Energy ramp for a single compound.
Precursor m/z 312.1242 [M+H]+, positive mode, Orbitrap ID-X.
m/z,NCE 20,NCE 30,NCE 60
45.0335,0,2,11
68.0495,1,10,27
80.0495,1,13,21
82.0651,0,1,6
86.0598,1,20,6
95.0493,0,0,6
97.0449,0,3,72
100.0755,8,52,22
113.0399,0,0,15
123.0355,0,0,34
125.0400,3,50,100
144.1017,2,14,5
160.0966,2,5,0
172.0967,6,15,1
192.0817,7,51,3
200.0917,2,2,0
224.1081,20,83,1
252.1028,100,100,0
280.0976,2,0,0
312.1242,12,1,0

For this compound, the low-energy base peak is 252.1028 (C13H15FNO3+) and the high-energy base peak is 125.0400 (C7H6FO+).
fragments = 252.1028 C13H15FNO3+, 224.1081 C12H15FNO2+, 192.0817 C11H11FNO+, 172.0967 C8H14NO3+, 144.1017 C7H14NO2+, 125.0400 C7H6FO+, 113.0399 C6H6FO+, 100.0755 C5H10NO+
formula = C15H18FNO5
smiles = COC(=O)C1CC(OC)CN1C(=O)COc1ccc(F)cc1
